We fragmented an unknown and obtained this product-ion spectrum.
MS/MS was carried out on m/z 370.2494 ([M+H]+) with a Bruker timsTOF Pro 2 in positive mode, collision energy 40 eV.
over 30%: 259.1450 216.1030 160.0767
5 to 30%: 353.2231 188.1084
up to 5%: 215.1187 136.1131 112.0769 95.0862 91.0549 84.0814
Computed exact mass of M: 369.2416
Formula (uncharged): C22H31N3O2
Canonical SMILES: O=C1CCCCN1Cc1ccc(C(=O)N2CCNC3(CCCCC3)C2)cc1
